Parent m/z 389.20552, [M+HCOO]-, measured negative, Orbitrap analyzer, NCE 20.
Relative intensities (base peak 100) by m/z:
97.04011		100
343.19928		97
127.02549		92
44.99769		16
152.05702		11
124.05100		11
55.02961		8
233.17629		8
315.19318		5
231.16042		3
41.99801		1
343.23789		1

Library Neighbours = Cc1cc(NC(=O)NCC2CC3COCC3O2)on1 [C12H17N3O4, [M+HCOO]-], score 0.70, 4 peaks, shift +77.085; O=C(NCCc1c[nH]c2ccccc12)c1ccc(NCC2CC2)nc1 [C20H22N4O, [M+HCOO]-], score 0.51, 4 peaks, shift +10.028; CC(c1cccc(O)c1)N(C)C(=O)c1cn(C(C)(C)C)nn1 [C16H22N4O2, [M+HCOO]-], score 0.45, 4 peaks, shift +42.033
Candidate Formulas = C16H24N8O (0.0 ppm), C16H32N4S2 (+1.4 ppm), C21H26F2N2 (+2.6 ppm), C20H31ClF2 (-2.7 ppm), C15H28F4N2O2 (-4.0 ppm); 12 CHNOPSFCl formulas within 5 ppm
Formula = C16H24N8O
Fragments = 343.19928 C16H23N8O-; 233.17629 C13H21N4-
Rdbe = 9
Groups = amide, tertiary amine, piperidine, imidazole
Smiles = C1(c2nc(C)n3c2CN(C(=O)Cn2cnnn2)CC3)CCN(C)CC1
